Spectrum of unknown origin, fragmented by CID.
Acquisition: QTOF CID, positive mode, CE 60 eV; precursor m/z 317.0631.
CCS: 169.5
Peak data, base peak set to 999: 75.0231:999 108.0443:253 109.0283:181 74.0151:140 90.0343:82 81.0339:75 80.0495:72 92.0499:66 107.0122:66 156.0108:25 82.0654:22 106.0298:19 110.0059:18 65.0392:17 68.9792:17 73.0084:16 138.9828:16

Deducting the [M+H]+ adduct from the precursor gives 317.0631 - 1.0073 = 316.0558 Da.
Within 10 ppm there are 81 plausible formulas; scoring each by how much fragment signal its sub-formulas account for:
C10H10F2N6O2S +1.3 ppm, 100%
C12H16N2O4S2 +2.1 ppm, 100%
C7H11F3N6O3S -2.3 ppm, 100%
C14H15Cl2FN2O +4.0 ppm, 100%
Product-ion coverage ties C12H16N2O4S2 with C10H10F2N6O2S; formula assigned as C12H16N2O4S2 (+2.1 ppm, RDBE 6).
Major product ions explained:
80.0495 C5H6N+, loss of C7H11NO4S2
75.0231 C6H3+, loss of C6H14N2O4S2
74.0151 C6H2+, loss of C6H15N2O4S2
Matched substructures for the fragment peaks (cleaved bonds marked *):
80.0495 *C1=CCN(*)CC1
75.0231 *c1cccc(*)c1
74.0151 *c1cccc(*)c1
The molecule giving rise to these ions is CC1=CCN(S(=O)(=O)c2cccc(S(N)(=O)=O)c2)CC1 (C12H16N2O4S2).
